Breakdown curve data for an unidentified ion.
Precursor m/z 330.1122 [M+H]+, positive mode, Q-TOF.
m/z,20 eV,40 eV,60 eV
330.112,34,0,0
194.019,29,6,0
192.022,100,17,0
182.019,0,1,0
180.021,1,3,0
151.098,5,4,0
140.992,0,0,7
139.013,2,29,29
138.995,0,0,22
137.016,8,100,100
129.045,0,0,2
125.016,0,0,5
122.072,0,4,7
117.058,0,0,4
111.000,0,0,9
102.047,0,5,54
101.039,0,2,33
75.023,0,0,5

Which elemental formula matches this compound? C16H16ClN5O
Elucidated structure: Clc1ccc(-c2cnc(CNC3CCc4ncnn4C3)o2)cc1
